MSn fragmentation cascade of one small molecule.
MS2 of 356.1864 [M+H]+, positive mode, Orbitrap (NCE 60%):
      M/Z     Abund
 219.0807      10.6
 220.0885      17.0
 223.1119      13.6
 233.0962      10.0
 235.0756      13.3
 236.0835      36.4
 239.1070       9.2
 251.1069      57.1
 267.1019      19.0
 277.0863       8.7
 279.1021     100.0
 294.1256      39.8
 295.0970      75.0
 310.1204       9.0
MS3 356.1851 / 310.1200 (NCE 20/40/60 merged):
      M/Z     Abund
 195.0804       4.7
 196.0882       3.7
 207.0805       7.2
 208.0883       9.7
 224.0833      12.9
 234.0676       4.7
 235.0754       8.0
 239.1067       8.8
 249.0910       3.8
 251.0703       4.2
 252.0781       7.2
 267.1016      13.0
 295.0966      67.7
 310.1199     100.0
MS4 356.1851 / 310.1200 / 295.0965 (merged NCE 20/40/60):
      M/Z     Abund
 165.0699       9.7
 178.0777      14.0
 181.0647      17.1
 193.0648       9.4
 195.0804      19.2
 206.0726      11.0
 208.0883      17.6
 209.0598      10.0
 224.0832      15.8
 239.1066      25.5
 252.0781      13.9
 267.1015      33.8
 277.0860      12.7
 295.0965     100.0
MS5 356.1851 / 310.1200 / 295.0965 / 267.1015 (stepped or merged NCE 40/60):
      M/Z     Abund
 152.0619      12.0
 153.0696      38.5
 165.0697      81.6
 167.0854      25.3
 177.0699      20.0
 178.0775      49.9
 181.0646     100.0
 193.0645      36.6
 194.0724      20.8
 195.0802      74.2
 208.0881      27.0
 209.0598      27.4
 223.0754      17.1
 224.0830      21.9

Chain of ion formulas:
C21H26NO4+, minus C2H8N gives C19H18O4+, minus CH3 gives C18H15O4+, minus CO gives C17H15O3+
FORMULA: C21H25NO4
CLASS: Alkaloids and derivatives / Aporphines
SMILES: COc1cc2c(cc1OC)-c1c(OC)c(OC)cc3c1C(C2)N(C)CC3
NAME: Glaucine
REPORTED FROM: Glaucium flavum, Berberis integerrima, Berberis nummularia, Liriodendron tulipifera and 43 more
